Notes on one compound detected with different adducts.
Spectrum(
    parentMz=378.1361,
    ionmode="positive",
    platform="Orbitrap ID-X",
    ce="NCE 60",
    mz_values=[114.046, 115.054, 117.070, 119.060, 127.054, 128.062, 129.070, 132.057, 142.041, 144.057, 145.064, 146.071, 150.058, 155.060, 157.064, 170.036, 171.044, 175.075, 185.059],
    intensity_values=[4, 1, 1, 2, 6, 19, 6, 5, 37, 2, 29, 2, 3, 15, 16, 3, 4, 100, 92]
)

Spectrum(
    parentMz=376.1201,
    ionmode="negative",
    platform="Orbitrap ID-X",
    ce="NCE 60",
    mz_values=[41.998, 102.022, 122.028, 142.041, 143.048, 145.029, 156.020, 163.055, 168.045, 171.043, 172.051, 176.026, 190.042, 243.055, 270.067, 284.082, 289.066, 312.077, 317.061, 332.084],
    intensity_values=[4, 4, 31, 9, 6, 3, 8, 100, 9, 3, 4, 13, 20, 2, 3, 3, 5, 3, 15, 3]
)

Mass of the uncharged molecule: 377.1288 from 378.1361 as [M+H]+, 377.1274 from 376.1201 as [M-H]-.
1. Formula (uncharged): C20H16FN5O2
2. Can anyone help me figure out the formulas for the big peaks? from the [M+H]+ precursor, 185.059 C12H9O2+; 157.064 C11H9O+; 145.064 C10H9O+; 129.070 C10H9+; 127.054 C10H7+
3. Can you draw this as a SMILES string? COc1ccc(C(=O)Nc2ccc(F)c(-n3nnnc3C)c2)c2ccccc12
